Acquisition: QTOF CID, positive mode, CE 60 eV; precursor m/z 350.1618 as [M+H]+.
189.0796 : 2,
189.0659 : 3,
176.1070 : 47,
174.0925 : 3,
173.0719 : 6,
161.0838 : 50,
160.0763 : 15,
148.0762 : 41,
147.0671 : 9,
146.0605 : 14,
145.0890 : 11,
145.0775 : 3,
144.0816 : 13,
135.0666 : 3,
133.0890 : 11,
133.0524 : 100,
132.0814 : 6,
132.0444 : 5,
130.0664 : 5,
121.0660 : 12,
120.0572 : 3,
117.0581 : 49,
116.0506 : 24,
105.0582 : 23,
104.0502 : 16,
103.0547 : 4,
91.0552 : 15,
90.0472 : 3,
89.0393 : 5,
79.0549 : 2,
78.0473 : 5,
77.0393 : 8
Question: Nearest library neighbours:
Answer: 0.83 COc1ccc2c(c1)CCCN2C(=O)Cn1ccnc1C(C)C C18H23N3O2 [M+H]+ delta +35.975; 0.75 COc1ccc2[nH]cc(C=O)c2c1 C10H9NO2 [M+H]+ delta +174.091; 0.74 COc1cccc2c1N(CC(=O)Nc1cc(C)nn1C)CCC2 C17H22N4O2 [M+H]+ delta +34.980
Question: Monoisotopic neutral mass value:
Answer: 349.1539
Question: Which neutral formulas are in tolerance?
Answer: C19H19N5O2 (+1.9 ppm), C11H20F5N5O2 (+2.3 ppm), C11H26ClF2N5OS (+8.8 ppm); 55 CHNOPSFCl formulas within 10 ppm
Question: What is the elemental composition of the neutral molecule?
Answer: C19H19N5O2
Question: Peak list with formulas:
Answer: 176.1070 C11H14NO+, 161.0838 C8H9N4+, 148.0762 C9H10NO+, 117.0581 C8H7N+, 116.0506 C8H6N+, 105.0582 C7H7N+, 104.0502 C7H6N+, 91.0552 C7H7+
Question: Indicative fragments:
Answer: 91.0552 = benzyl/tropylium
Question: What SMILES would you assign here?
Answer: c12cc(OC)ccc1N(C(=O)C(C)n1nnc(-c3ccccc3)n1)CC2
Question: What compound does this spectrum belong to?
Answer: 1-(5-methoxy-2,3-dihydro-1H-indol-1-yl)-2-(5-phenyl-2H-1,2,3,4-tetrazol-2-yl)propan-1-one
